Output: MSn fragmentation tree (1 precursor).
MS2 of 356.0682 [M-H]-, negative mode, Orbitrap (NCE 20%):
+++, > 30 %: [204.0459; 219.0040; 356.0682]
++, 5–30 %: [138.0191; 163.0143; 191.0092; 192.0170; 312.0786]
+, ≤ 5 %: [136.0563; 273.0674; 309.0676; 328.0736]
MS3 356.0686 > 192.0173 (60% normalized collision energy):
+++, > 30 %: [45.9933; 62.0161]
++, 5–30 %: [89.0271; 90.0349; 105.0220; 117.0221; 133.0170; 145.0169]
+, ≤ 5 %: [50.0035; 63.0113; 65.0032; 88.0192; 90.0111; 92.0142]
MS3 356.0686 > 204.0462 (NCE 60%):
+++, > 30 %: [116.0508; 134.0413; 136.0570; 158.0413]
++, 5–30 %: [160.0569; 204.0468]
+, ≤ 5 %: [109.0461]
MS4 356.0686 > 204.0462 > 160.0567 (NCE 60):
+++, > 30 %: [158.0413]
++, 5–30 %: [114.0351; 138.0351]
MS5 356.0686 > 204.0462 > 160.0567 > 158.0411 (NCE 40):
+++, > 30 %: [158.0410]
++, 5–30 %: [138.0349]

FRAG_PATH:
C17H11FN3O5- -(C9H7FNO)-> C8H4N2O4-
Which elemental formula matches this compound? C17H12FN3O5. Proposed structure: O=C(Cn1c(=O)oc2cc([N+](=O)[O-])ccc21)N1CCc2ccc(F)cc21.
